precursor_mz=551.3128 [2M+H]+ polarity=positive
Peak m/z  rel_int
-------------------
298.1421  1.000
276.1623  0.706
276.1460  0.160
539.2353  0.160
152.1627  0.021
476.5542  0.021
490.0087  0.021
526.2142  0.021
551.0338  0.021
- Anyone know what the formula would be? C16H21NO3
- Which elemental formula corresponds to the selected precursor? C32H43N2O6+
- Instrument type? Bruker timsTOF Pro 2
- CE: 20 eV
- CCS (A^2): 222.5
